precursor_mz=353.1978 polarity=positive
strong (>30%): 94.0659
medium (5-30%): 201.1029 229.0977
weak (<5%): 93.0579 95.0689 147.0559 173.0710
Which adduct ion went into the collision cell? [M+H]+
Exact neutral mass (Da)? 352.1899
Q: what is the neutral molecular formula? C20H24N4O2
Interpreted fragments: 229.0977 C13H13N2O2+; 201.1029 C12H13N2O+; 94.0659 C6H8N+
Tentative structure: CN(Cc1cccn1C)C(=O)C1CCN(c2nc3ccccc3o2)CC1
Instrument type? Bruker timsTOF Pro 2
Collision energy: 40 eV
Collision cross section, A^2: 173.0
